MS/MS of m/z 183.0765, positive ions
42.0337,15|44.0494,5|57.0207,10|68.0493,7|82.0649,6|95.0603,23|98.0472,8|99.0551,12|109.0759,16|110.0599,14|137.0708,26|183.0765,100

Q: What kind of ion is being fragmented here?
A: [M+H]+
Q: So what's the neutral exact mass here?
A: 182.0691
Q: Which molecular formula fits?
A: C8H10N2O3
Q: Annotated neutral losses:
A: CH2O2 (formic acid (or H2O + CO)) to 137.0708
Q: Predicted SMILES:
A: Cn1cc(OC2(C(=O)O)CC2)cn1
Q: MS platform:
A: Orbitrap ID-X, MSn scans merged into one pseudo-MS2
Q: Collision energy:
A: stepped or merged NCE 20/30/40/60
